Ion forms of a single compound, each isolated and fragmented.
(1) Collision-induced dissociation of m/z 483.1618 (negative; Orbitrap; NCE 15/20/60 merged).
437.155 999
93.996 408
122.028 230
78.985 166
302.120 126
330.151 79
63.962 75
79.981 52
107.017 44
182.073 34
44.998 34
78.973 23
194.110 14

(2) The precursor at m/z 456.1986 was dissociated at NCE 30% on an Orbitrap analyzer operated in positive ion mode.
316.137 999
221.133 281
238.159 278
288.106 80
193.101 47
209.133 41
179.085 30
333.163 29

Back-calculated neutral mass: 438.1636 from 483.1618 as [M+HCOO]-, 438.1648 from 456.1986 as [M+NH4]+.
formula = C21H30N2O4S2
fragments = from the [M+HCOO]- precursor, 437.155 C21H29N2O4S2-; 122.028 C3H8NO2S-; 93.996 CH4NO2S-; 78.985 CH3O2S-; 63.962 O2S-
class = Benzene and substituted derivatives / Biphenyls and derivatives
smiles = CC(CNS(=O)(=O)C(C)C)c1ccc(-c2ccc(CCNS(C)(=O)=O)cc2)cc1
name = Mibampator
